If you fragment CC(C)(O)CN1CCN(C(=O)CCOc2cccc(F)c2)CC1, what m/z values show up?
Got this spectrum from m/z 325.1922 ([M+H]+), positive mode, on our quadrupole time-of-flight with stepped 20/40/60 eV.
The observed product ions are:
| m/z | rel. int. | ion |
|---|---|---|
| 325.1929 | 999 | C17H26FN2O3+ |
| 307.1823 | 807 | C17H24FN2O2+ |
| 141.1391 | 319 | C8H17N2+ |
| 98.0965 | 259 | C6H12N+ |
| 95.0292 | 222 | C6H4F+ |
| 124.0757 | 206 | C7H10NO+ |
| 125.0400 | 203 | C7H6FO+ |
| 97.0448 | 91 | C6H6F+ |
